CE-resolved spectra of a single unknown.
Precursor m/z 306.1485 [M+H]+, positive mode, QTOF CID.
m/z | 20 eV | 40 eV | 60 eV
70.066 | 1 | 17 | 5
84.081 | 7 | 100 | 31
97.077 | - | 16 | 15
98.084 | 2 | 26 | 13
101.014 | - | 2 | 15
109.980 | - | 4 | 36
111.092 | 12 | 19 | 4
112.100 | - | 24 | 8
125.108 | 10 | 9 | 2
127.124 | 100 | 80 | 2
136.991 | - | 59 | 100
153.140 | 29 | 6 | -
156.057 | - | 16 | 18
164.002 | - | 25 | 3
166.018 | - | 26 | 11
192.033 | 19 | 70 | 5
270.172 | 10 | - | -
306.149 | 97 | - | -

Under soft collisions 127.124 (C7H15N2+) leads; under hard collisions 136.991 (C6H2ClN2+) leads.
Fragments	192.033 C9H7ClN3+; 166.018 C7H5ClN3+; 164.002 C7H3ClN3+; 153.140 C9H17N2+; 136.991 C6H2ClN2+; 127.124 C7H15N2+; 112.100 C6H12N2+; 111.092 C6H11N2+
Formula	C15H20ClN5
Name	5-chloro-6-[3-(4-ethylpiperazin-1-yl)azetidin-1-yl]pyridine-3-carbonitrile
Smiles	CCN1CCN(C2CN(c3ncc(C#N)cc3Cl)C2)CC1
